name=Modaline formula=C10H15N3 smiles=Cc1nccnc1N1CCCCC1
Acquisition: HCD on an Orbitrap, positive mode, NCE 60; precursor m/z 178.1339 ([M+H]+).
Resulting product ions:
#mass  relative abundance  label
122.071  4  C6H8N3+
110.071  3  C5H8N3+
95.060  100  C5H7N2+
93.045  5  C5H5N2+
84.081  44  C5H10N+
83.060  4
69.045  8
68.049  15  C4H6N+
56.049  9  C3H6N+
55.054  2  C4H7+
54.034  10  C3H4N+
42.034  16  C2H4N+
